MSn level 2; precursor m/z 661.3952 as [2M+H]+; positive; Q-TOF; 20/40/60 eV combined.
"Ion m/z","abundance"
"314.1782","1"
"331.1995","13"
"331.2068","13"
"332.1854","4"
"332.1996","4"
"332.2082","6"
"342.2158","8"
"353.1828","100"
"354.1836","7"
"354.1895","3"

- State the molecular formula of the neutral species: C19H26N2O3
- Functional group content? amide; benzene ring; piperidine
- SMILES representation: NC(=O)c1cccc(OCCC(=O)N2CCC3(CCCC3)CC2)c1
- Compound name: 3-(3-{8-azaspiro[4.5]decan-8-yl}-3-oxopropoxy)benzamide
